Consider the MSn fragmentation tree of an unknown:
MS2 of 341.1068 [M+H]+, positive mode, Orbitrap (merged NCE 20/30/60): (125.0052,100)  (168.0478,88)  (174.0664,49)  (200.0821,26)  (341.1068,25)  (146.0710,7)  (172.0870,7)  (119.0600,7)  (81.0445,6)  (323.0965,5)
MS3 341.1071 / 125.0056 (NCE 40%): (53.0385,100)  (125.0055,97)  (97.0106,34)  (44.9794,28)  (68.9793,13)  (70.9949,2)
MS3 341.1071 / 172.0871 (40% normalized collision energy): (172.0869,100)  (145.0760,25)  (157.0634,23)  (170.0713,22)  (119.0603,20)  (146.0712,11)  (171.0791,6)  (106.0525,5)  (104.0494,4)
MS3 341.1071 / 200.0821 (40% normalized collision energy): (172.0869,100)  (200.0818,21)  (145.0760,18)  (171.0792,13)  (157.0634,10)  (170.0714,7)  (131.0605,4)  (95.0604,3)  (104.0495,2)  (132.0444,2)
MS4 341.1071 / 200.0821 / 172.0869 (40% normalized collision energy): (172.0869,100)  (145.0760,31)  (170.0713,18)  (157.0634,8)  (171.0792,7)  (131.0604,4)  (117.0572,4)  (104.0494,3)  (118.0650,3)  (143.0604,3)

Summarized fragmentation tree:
C17H17N4O2S+, minus C11H12N4O gives C6H5OS+
C17H17N4O2S+, minus C7H7NO2S gives C10H10N3+
C17H17N4O2S+, minus C6H7NOS gives C11H10N3O+, minus CO gives C10H10N3+
formula	C17H16N4O2S
smiles	Cc1csc(C(=O)NCCn2ccn3nc(-c4ccco4)cc23)c1
